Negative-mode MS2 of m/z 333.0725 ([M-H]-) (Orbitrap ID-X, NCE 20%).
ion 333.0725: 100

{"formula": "C13H16F2N2O4S"}
